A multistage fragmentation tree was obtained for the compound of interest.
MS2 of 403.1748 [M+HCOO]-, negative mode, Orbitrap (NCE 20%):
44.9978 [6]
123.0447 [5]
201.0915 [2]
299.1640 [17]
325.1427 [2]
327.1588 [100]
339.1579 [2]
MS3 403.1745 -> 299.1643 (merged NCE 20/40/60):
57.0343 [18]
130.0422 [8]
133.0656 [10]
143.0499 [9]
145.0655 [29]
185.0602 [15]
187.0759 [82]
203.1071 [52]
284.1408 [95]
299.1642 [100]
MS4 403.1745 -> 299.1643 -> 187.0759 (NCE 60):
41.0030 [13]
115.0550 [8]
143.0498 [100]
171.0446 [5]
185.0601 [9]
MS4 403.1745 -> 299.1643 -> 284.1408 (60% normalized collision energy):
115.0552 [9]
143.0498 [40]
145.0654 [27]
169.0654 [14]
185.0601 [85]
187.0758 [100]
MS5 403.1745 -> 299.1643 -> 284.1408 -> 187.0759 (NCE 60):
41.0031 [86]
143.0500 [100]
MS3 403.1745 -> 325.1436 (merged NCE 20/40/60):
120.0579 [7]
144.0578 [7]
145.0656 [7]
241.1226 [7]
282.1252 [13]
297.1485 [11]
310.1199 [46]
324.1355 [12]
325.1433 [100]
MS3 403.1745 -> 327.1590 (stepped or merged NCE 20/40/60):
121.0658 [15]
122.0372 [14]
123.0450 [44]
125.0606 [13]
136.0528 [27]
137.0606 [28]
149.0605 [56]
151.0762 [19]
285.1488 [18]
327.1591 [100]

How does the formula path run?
C22H27O7- -(C3H4O4)-> C19H23O3- -(C7H12O)-> C12H11O2-
C22H27O7- -(C3H4O4)-> C19H23O3- -(CH3)-> C18H20O3- -(C6H9O)-> C12H11O2-
C22H27O7- -(C2H6O3)-> C20H21O4-
C22H27O7- -(C2H4O3)-> C20H23O4-
Q: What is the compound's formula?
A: C21H26O5
Q: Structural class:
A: Steroids and steroid derivatives / Hydroxysteroids
Q: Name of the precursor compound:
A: prednisone
Q: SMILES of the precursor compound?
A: CC12C=CC(=O)C=C1CCC1C2C(=O)CC2(C)C1CCC2(O)C(=O)CO
